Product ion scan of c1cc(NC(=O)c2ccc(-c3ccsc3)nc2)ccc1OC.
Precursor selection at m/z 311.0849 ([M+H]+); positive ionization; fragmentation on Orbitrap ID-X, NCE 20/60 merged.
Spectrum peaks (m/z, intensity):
96.0442; 0.03
160.0215; 0.03 "C9H6NS+"
161.0293; 0.54 "C9H7NS+"
162.0371; 0.08 "C9H8NS+"
178.0321; 0.04
188.0163; 0.08 "C10H6NOS+"
193.0192; 0.12
267.0586; 0.02 "C15H11N2OS+"
311.0848; 1.00 "C17H15N2O2S+"
